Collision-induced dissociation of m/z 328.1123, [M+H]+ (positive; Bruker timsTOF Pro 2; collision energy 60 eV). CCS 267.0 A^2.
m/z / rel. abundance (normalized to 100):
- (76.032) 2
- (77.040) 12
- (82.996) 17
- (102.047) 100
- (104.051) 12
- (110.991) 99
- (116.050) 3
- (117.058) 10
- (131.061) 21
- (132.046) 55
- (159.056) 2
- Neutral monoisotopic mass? 327.1041
- Which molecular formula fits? C17H17N3O2S
- Assigned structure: CCCc1nc(C(NC(=O)c2ccsc2)c2ccccc2)no1
